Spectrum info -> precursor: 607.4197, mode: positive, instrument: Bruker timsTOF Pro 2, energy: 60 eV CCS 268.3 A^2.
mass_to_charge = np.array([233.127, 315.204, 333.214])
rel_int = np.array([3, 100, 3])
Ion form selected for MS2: [2M+Na]+
Monoisotopic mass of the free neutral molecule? 292.2151
State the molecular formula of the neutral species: C17H28N2O2
Determine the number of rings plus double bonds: 5
Predicted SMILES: N(C(=O)N1CCC2(CCOCC2)CC1)C1CC12CCCC2
What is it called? N-{spiro[2.4]heptan-1-yl}-3-oxa-9-azaspiro[5.5]undecane-9-carboxamide
